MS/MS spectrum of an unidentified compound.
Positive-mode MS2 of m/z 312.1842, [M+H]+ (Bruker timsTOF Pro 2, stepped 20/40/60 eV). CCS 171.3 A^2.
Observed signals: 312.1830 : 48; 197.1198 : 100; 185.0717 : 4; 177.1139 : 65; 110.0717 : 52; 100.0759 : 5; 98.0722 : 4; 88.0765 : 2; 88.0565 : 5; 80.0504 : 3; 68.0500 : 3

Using [M+H]+, the arithmetic 312.1842 - 1.0073 gives 311.1769 Da for M.
How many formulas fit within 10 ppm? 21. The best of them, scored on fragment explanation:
C15H26N3O2P +2.1 ppm, 96%
C14H22FN5O2 +3.8 ppm, 100%
C17H21N5O +7.4 ppm, 98%
On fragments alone C14H22FN5O2 and C17H21N5O are a draw. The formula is C14H22FN5O2 (+3.8 ppm, RDBE 6).
Peak-by-peak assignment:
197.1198 C9H14FN4+, loss of C5H9NO2
185.0717 C8H10FN2O2+, loss of C6H13N3
177.1139 C9H13N4+, loss of C5H10FNO2
110.0717 C5H8N3+, loss of C9H15FN2O2
100.0759 C5H10NO+, loss of C9H13FN4O; methylene-morpholinium
98.0722 C4H8N3+, loss of C10H15FN2O2
88.0565 C4H7FN+, loss of C10H16N4O2
Fragment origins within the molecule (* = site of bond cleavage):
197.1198 *C1CC(F)CN1Cc1n[nH]c(CC)n1
177.1139 *C1CC(*)N(Cc2n[nH]c(CC)n2)C1
110.0717 *Cc1n[nH]c(CC)n1
98.0722 *c1n[nH]c(CC)n1
Formula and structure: C14H22FN5O2; CCc1nc(CN2CC(F)CC2C(=O)N2CCOCC2)n[nH]1
